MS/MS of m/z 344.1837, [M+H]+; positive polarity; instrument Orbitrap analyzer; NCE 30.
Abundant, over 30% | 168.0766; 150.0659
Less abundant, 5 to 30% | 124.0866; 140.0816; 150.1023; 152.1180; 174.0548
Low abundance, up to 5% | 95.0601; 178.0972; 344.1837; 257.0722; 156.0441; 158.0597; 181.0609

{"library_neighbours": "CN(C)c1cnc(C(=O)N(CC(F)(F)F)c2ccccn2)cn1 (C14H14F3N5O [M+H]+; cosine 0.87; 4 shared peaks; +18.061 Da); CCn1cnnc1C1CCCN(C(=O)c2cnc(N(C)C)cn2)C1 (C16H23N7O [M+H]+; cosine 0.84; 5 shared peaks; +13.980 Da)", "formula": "C16H21N7O2", "precursor_ion": "C16H22N7O2+", "fragments": "178.0972 C9H12N3O+; 152.1180 C8H14N3+; 150.1023 C8H12N3+; 150.0659 C7H8N3O+; 140.0816 C6H10N3O+; 124.0866 C6H10N3+; 95.0601 C5H7N2+", "smiles": "c1(N(C)C)cnc(C(=O)NC2CCN(c3cc(C)nn3C)C2=O)cn1"}
